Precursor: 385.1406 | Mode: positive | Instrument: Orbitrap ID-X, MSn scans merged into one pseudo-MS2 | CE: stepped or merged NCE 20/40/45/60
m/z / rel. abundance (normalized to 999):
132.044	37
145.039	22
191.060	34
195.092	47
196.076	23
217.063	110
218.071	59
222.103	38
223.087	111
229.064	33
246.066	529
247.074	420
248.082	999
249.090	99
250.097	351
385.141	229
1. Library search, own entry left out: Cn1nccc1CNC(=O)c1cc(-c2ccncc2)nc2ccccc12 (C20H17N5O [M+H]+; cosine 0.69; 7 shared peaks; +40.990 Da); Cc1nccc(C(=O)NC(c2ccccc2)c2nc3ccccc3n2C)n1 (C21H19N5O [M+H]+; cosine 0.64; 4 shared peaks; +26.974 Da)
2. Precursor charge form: [M+H]+
3. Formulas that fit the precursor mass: C21H16N6O2 (-0.4 ppm), C12H18FN10O2P (-0.7 ppm), C17H27ClF2O3S (-1.1 ppm), C11H25N6O5PS (-3.0 ppm); 66 CHNOPSFCl formulas within 5 ppm
4. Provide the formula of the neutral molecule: C21H16N6O2
5. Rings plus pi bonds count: 17
6. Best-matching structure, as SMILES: O=C(Nc1cccc(Cn2nc3ccccn3c2=O)c1)c1ccc2cncn2c1
